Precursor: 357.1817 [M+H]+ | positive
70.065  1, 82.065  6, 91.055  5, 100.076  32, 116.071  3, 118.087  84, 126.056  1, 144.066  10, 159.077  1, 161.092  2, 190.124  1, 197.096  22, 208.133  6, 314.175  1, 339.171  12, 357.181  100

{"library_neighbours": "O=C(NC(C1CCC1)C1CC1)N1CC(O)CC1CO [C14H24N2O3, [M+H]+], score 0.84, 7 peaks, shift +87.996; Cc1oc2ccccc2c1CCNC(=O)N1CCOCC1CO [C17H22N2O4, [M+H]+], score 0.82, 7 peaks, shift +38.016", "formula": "C20H24N2O4", "diagnostic_ions": "91.055 = benzyl/tropylium", "rdbe": "10", "smiles": "O=C(NCc1cccc(OCc2ccccc2)c1)N1CCC(O)(CO)C1", "instrument": "Bruker timsTOF Pro 2", "collision_energy": "20 eV", "ccs": "186.6"}
